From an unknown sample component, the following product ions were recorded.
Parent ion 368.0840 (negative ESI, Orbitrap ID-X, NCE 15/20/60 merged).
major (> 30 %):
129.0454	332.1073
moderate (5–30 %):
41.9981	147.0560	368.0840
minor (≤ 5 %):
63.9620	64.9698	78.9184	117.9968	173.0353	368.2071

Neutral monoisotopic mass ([M+Cl]-): 368.0840 - 34.9694 = 333.1146 Da
Q: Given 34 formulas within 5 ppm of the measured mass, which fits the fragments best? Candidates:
C16H19N3O3S -0.3 ppm, 99%
C14H13F2N7O -1.1 ppm, 96%
C10H20N7O2PS +2.8 ppm, 98%
C9H16FN9O2S +4.3 ppm, 98%
Taking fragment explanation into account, C16H19N3O3S ranks highest (-0.3 ppm; RDBE 9).
Breaking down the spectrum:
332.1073 C16H18N3O3S-, loss of hydrogen chloride (ClH)
129.0454 C8H5N2-, loss of C8H14ClNO3S
63.9620 O2S-, loss of C16H19ClN3O
41.9981 CNO-, loss of C15H19ClN2O2S; cyanate
Explained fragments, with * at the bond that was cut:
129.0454 *c1ccnc2ccncc12
Taken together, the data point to CC1(C)CC(NC(=O)c2ccnc3ccncc23)CCS1(=O)=O (C16H19N3O3S).
